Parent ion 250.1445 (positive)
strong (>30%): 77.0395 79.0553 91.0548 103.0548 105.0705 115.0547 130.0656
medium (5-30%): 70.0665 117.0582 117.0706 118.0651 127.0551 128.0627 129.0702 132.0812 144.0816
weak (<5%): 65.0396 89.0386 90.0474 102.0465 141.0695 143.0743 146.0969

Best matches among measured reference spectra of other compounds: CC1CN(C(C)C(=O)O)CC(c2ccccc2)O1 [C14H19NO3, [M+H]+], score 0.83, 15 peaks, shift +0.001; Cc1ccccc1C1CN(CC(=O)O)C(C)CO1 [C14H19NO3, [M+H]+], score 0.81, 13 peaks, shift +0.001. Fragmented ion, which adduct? [M+H]+. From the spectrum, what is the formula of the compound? C14H19NO3. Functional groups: carboxylic acid, tertiary amine, benzene ring, morpholine. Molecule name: 2-(3,5-dimethyl-2-phenylmorpholin-4-yl)acetic acid. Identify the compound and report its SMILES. CC1COC(c2ccccc2)C(C)N1CC(=O)O. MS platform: Bruker timsTOF Pro 2. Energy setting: 60 eV. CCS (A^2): 156.1.
